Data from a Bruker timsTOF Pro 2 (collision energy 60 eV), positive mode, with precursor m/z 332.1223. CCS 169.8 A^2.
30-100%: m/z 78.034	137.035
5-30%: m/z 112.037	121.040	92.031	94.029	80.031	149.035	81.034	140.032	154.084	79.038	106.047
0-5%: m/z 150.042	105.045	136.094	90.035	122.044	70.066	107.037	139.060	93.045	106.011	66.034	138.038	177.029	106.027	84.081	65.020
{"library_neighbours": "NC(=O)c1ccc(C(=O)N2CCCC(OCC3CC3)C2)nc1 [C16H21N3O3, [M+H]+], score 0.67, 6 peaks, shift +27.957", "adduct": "[M+H]+", "formula": "C14H16F3N3O3", "precursor_ion": "C14H17F3N3O3+", "smiles": "CC(C)CN(CC(F)(F)F)C(=O)Cn1c(=O)oc2cccnc21"}
